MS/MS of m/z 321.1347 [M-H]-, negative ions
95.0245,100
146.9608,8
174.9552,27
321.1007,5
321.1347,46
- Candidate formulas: C15H24F2O3S (+1.7 ppm), C18H18N4O2 (-3.1 ppm), C12H23ClF4N2O (-4.7 ppm); 19 CHNOPSFCl formulas within 5 ppm
- MolecularFormula: C18H18N4O2
- Annotated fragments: 95.0245 C4H3N2O-
- What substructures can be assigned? amide; benzene ring; indole; pyrrolidine
- Output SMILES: O=C(Cc1c[nH]c2ccccc12)N1CCC(Oc2cnccn2)C1
- Which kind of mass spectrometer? Orbitrap ID-X
- Energy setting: stepped or merged NCE 20/30/60
